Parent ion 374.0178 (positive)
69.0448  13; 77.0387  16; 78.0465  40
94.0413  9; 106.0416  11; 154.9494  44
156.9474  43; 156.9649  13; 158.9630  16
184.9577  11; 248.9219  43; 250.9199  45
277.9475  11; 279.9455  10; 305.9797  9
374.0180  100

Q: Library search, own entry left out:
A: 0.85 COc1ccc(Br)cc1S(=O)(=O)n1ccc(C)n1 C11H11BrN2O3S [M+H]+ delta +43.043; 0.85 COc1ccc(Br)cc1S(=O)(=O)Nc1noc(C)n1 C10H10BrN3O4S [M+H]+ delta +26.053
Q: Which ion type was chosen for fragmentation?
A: [M+H]+
Q: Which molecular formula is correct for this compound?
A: C13H16BrN3O3S
Q: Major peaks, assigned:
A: 248.9219 C7H6BrO3S+; 154.9494 C6H4Br+; 78.0465 C6H6+
Q: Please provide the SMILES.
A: Brc1ccc(OC)c(S(=O)(=O)NCCCn2ccnc2)c1
Q: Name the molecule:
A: 5-bromo-N-[3-(1H-imidazol-1-yl)propyl]-2-methoxybenzene-1-sulfonamide
Q: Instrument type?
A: Bruker timsTOF Pro 2
Q: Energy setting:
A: stepped 20/40/60 eV
Q: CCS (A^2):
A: 176.1
